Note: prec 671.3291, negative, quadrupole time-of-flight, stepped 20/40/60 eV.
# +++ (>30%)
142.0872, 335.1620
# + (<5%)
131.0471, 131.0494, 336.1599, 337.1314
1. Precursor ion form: [2M-H]-
2. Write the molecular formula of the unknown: C17H24N2O5
3. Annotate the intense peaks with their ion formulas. 335.1620 C17H23N2O5-; 142.0872 C7H12NO2-
4. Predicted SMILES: COc1ccc(OCCNC(=O)N2CCC(C)(C(=O)O)CC2)cc1
